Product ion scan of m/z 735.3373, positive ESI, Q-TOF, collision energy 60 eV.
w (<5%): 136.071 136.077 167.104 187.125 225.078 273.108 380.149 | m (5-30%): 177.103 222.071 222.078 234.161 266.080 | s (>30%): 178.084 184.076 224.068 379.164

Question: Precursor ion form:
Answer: [2M+Na]+
Question: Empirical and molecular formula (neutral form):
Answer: C20H24N2O4
Question: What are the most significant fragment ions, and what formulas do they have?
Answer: 224.068 C12H11NNaO2+, 184.076 C12H10NO+, 178.084 C8H13NNaO2+
Question: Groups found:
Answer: carboxylic acid; amide; benzene ring
Question: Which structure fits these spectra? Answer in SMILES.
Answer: Cn1c(C(=O)N(CCC(=O)O)C2CCOCC2)ccc1-c1ccccc1
